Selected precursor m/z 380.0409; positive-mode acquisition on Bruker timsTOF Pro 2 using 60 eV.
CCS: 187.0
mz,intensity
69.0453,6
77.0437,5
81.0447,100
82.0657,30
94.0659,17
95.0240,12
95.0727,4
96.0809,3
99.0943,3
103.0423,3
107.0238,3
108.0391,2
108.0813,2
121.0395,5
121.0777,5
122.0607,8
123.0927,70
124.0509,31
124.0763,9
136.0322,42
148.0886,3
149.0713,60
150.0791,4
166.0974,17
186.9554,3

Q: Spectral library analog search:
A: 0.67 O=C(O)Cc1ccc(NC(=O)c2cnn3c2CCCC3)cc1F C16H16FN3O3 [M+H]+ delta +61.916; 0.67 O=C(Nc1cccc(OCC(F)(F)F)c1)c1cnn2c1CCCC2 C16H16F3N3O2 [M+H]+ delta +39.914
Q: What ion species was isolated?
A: [M+H]+
Q: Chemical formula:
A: C16H15BrFN3O2
Q: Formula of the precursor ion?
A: C16H16BrFN3O2+
Q: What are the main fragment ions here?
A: 186.9554 C7H5BrF+; 166.0974 C8H12N3O+; 150.0791 C8H10N2O+; 149.0713 C8H9N2O+; 124.0509 C5H6N3O+; 121.0395 C6H5N2O+; 95.0240 C4H3N2O+; 81.0447 C4H5N2+
Q: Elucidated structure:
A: O=C(NC1COc2cc(F)c(Br)cc21)c1cnn2c1CCCC2
